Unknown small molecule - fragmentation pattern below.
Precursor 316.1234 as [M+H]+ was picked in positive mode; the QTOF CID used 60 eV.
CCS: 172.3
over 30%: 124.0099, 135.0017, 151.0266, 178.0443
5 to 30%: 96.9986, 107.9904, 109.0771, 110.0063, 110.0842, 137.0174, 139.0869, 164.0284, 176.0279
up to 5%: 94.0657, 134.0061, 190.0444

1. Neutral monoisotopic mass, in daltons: 315.1154
2. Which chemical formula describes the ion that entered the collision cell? C15H18N5OS+
3. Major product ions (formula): 178.0443 C8H8N3S+, 164.0284 C7H6N3S+, 135.0017 C6H3N2S+
4. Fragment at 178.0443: C8H8N3S+
5. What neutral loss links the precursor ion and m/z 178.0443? C7H10N2O
6. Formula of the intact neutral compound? C15H17N5OS
7. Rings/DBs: 10
8. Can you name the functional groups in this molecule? morpholine, thiophene, pyrazole, pyrimidine
9. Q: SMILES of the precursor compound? Cc1n[nH]c(C)c1C1COCCN1c1ncnc2sccc12
